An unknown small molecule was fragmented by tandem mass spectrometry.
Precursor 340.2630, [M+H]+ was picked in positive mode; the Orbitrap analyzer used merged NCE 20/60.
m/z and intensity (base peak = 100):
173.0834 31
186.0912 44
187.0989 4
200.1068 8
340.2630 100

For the [M+H]+ case the neutral comes to 340.2630 - 1.0073 = 339.2557 Da.
Filtering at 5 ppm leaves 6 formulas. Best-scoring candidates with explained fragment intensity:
C13H31F2N7O -0.3 ppm, 0%
C23H33NO -1.4 ppm, 100%
C15H35ClFN5 -2.3 ppm, 60%
C18H33F4N +2.4 ppm, 0%
C16H30FN7 +3.1 ppm, 0%
Most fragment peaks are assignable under C23H33NO, so it is kept (-1.4 ppm, RDBE 8).
Reading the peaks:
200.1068 C13H14NO+, loss of C10H20
187.0989 C12H13NO+, loss of C11H21
186.0912 C12H12NO+, loss of C11H22
173.0834 C11H11NO+, loss of C12H23
Interpreted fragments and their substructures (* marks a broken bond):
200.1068 *CCCc1cc(=O)c2ccccc2n1C
187.0989 *CCc1cc(=O)c2ccccc2n1C
186.0912 *CCc1cc(=O)c2ccccc2n1C
173.0834 *Cc1cc(=O)c2ccccc2n1C
Likely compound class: Organoheterocyclic compounds / Quinolines and derivatives
The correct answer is Evocarpine, C23H33NO, SMILES CCCCC=CCCCCCCCc1cc(=O)c2ccccc2n1C.
